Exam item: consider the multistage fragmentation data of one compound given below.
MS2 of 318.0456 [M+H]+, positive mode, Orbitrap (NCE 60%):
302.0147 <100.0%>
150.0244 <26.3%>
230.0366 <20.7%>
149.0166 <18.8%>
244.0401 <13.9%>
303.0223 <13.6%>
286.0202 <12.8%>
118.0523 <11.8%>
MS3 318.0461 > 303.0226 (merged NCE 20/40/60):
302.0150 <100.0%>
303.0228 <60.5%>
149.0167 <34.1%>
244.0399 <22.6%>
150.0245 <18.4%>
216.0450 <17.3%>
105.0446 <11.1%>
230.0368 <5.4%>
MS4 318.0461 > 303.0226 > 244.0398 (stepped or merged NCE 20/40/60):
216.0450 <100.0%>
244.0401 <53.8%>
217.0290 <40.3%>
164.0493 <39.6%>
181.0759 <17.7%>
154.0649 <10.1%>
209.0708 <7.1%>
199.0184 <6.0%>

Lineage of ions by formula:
C15H13ClN3OS+ -(CH3)-> C14H10ClN3OS+ -(CHNS)-> C13H9ClN2O+
Q: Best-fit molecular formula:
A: C15H12ClN3OS
Q: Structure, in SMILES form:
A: COc1ccc(Cl)cc1-c1n[nH]c(=S)n1-c1ccccc1
